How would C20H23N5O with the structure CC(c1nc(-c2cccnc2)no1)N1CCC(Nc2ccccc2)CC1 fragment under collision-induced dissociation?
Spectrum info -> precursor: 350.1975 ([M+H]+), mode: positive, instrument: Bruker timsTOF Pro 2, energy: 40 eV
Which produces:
strong [> 30 %]: m/z 110.0967 [C7H12N+], 132.0562 [C7H6N3+], 146.0971 [C10H12N+]
medium [5–30 %]: m/z 203.1547 [C13H19N2+]
weak [≤ 5 %]: m/z 78.0340 [C5H4N+], 81.0697 [C6H9+], 82.0653 [C5H8N+], 84.0809 [C5H10N+], 118.0657 [C8H8N+], 131.0736 [C9H9N+], 153.1029, 229.1203 [C13H15N3O+]
CCS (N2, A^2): 182.2
